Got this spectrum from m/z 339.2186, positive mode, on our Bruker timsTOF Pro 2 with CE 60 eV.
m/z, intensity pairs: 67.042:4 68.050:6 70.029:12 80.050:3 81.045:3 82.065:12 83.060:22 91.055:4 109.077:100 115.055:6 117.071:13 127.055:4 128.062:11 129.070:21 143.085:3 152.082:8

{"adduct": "[M+H]+", "formula": "C20H26N4O", "smiles": "CC(NC(=O)NCC1CC12CCCc1ccccc12)c1cnn(C)c1"}
